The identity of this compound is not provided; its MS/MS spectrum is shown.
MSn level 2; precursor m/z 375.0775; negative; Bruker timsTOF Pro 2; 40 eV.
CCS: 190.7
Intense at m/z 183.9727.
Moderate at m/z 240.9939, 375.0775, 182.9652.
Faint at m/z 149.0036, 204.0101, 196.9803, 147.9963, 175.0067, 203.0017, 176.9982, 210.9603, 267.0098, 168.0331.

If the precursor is [M-H]-, then M = 375.0775 + 1.0073 = 376.0848 Da.
A 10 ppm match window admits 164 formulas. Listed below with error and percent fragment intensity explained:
C15H14FN6O3P -0.3 ppm, 99%
C13H17FN4O6S -1.3 ppm, 100%
C11H15Cl2FN10 +1.5 ppm, 99%
C17H18ClN4O2P -2.2 ppm, 100%
C18H18Cl2N4O -2.6 ppm, 100%
Tie-break: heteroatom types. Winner C18H18Cl2N4O (-2.6 ppm, RDBE 11); runner-up C13H17FN4O6S needs more element kinds.
Major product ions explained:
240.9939 C10H7Cl2N2O-, loss of C8H10N2
183.9727 C8H4Cl2N-, loss of C10H13N3O
182.9652 C8H3Cl2N-, loss of C10H14N3O
149.0036 C8H4ClN-, loss of C10H13ClN3O
Which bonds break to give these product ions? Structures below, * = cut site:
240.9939 *N(C)C(=O)c1[nH]c2ccc(Cl)cc2c1Cl
183.9727 *c1[nH]c2ccc(Cl)cc2c1Cl
182.9652 *c1[nH]c2ccc(Cl)cc2c1Cl
Final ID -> CN(C(=O)c1[nH]c2ccc(Cl)cc2c1Cl)C1CCCc2c1cnn2C | C18H18Cl2N4O
